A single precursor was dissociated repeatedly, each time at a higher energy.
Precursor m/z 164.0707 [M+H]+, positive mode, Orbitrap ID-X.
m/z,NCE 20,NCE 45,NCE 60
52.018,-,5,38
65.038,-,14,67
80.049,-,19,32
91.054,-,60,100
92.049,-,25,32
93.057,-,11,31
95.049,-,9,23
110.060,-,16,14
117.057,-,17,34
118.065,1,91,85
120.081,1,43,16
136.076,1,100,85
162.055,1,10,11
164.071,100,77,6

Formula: C9H9NO2
Smiles: O=C(O)c1cncc(C2CC2)c1
Name: 5-cyclopropylnicotinic acid
